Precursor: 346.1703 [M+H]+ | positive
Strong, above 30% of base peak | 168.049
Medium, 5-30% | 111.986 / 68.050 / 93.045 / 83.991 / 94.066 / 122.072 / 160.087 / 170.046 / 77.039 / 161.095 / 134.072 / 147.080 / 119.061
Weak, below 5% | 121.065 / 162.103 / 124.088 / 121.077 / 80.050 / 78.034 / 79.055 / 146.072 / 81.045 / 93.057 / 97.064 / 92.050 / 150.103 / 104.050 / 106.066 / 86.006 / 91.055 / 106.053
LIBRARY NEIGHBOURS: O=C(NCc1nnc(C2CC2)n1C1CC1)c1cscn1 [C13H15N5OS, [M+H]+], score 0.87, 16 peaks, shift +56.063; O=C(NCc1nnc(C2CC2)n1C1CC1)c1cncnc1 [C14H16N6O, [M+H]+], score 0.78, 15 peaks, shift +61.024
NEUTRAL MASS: 345.1623
CANDIDATE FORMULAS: C17H23N5OS (+2.0 ppm), C14H21F2N5O3 (+5.1 ppm), C13H23N5O6 (-5.2 ppm); 45 CHNOPSFCl formulas within 10 ppm
FORMULA: C17H23N5OS
FRAGMENTS: 168.049 C8H10NOS+, 160.087 C9H10N3+, 134.072 C7H8N3+, 122.072 C6H8N3+, 119.061 C7H7N2+, 111.986 C4H2NOS+, 93.045 C5H5N2+, 83.991 C3H2NS+
SMILES: CC(C)(C)c1nc(C(=O)NCc2nnc(C3CC3)n2C2CC2)cs1
INSTRUMENT: Bruker timsTOF Pro 2
COLLISION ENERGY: 60 eV
CCS: 190.9
